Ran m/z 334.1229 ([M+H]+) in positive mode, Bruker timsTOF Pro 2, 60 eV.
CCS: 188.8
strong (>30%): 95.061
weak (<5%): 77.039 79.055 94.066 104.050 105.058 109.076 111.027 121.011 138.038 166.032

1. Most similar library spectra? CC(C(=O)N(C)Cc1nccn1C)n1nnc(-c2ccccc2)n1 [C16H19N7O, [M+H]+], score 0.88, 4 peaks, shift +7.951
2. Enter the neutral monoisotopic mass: 333.1147
3. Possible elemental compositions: C16H19N3O3S (+2.7 ppm), C11H26Cl2N3O2P (+5.0 ppm), C15H22Cl2FN3 (-5.6 ppm), C9H22ClFN5O3P (+7.0 ppm), C8H18ClF2N7O3 (+8.6 ppm); 68 CHNOPSFCl formulas within 10 ppm
4. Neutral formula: C16H19N3O3S
5. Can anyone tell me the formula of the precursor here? C16H20N3O3S+
6. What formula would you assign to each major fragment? 138.038 C7H8NS+, 111.027 C6H7S+, 95.061 C5H7N2+
7. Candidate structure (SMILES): C(=O)(OC)c1c(C2CC2)csc1NC(=O)CCc1cnn(C)c1
